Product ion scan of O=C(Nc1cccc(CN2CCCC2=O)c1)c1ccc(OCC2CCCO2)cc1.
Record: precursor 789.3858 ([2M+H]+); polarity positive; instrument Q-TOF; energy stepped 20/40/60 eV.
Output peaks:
#1 203.069;28
#2 266.117;28
#3 310.144;326
#4 395.197;999
Collision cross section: 276.7
